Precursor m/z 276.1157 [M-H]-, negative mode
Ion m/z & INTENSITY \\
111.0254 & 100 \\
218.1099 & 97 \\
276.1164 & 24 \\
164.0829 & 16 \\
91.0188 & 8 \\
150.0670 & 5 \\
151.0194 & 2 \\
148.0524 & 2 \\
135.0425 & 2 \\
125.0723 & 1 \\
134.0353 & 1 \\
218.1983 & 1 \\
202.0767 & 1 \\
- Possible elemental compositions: C14H16FN3O2 (+1.2 ppm), C17H15N3O (+5.3 ppm), C12H15F4N3 (+10.0 ppm); 18 CHNOPSFCl formulas within 10 ppm
- Suggest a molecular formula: C14H16FN3O2
- Assign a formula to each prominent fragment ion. 218.1099 C12H13FN3-, 164.0829 C8H10N3O-, 150.0670 C7H8N3O-, 111.0254 C6H4FO-, 91.0188 C6H3O-
- Proposed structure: CC(C)c1cc(NC(=O)COc2ccc(F)cc2)[nH]n1
- Putative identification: 2-(4-fluorophenoxy)-N-[3-(propan-2-yl)-1H-pyrazol-5-yl]acetamide
- MS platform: Bruker timsTOF Pro 2
- Collision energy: stepped 20/40/60 eV
- Collision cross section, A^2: 169.1
